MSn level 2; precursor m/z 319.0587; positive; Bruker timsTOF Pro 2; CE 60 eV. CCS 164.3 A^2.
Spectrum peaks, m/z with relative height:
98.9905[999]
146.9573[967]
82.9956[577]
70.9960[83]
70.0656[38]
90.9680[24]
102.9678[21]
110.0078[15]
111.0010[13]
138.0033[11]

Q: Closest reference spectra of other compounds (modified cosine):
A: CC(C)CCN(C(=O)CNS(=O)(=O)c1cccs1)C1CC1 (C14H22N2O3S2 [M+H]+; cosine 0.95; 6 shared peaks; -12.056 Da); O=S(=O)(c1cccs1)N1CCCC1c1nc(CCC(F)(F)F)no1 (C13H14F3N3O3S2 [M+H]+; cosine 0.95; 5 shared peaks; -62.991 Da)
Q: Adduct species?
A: [M+H]+
Q: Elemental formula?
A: C12H15FN2O3S2
Q: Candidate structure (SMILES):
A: O=C(C1CCCN1S(=O)(=O)c1cccs1)N1CC(F)C1
